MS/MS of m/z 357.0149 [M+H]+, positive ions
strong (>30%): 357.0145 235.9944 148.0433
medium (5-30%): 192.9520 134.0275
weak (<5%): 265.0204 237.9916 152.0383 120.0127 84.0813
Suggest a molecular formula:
C11H14ClFN2O4S2
Molecular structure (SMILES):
O=S(=O)(NCCN1CCCS1(=O)=O)c1cccc(Cl)c1F
Which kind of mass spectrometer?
Bruker timsTOF Pro 2
CE:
20 eV
CCS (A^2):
172.5
